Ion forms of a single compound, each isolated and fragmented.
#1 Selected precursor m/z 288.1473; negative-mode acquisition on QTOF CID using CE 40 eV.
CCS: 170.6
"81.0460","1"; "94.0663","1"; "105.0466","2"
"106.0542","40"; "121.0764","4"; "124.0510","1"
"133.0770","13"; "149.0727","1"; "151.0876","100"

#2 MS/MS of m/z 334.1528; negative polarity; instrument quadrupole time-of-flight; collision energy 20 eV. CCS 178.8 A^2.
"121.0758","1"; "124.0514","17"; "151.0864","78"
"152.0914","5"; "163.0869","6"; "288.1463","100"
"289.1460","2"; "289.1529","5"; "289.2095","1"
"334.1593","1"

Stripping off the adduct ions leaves 289.1546 from 288.1473 as [M-H]-; 289.1546 from 334.1528 as [M+HCOO]-.
{"formula": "C14H19N5O2", "fragments": "from the [M+HCOO]- precursor, 288.1463 C14H18N5O2-; 163.0869 C9H11N2O-; 151.0864 C8H11N2O-; 124.0514 C5H6N3O-", "smiles": "Cn1nccc1C(=O)NCC1CCCOC1c1cn[nH]c1"}
